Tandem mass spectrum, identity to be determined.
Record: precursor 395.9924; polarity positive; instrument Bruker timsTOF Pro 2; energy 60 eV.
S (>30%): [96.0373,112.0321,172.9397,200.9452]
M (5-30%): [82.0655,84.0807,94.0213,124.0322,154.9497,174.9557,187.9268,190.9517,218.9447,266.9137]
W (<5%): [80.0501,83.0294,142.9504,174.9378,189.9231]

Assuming [M+H]+, subtracting the adduct gives 395.9924 - 1.0073 = 394.9851 Da for the neutral.
Allowing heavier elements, C13H15BrFNO5S fits at +3.3 ppm (RDBE 6).
Fragment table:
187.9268 C6H2BrFO+, loss of C7H14NO4S
172.9397 C6H3BrF+, loss of C7H13NO5S
124.0322 C7H5FO+, loss of C6H11BrNO4S
96.0373 C6H5F+, loss of C7H11BrNO5S
94.0213 C6H3F+, loss of C7H13BrNO5S
Fragment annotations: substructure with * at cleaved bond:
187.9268 *Oc1cc(Br)c(F)cc1*
172.9397 *c1cc(F)c(Br)cc1*
124.0322 *c1cc(OC)c(*)cc1F
Verdict: c1(OC)cc(Br)c(F)cc1S(=O)(=O)N1CCCC(C(=O)O)C1 (formula C13H15BrFNO5S).
Configuration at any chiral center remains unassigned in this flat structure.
